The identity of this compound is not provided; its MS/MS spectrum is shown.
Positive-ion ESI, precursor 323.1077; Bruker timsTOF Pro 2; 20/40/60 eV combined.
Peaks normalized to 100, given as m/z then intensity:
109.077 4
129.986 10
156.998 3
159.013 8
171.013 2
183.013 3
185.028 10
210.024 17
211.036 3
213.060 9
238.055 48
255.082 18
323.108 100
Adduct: [M+H]+
Formula: C15H16ClFN4O
Smiles: Fc1cc(Cl)cnc1N1CCCC(c2noc(C3CC3)n2)C1
Name: 5-chloro-2-[3-(5-cyclopropyl-1,2,4-oxadiazol-3-yl)piperidin-1-yl]-3-fluoropyridine
